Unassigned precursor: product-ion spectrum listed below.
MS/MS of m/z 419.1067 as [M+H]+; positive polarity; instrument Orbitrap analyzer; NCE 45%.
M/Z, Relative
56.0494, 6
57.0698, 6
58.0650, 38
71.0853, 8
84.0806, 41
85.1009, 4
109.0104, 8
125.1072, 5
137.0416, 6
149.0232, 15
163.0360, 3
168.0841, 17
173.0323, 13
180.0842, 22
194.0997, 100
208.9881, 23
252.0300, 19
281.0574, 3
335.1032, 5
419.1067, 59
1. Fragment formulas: 252.0300 C9H9F3NO2S+; 208.9881 C7H4F3O2S+; 194.0997 C11H16NS+; 180.0842 C10H14NS+; 168.0841 C9H14NS+; 149.0232 C6H7F2S+; 84.0806 C5H10N+; 58.0650 C3H8N+
2. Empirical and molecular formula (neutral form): C18H21F3N2O2S2
3. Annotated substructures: tertiary amine, sulfonamide, benzene ring, piperidine, thiophene, trifluoromethyl
4. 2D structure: O=S(=O)(NCCN1CCC(c2cccs2)CC1)c1ccc(C(F)(F)F)cc1
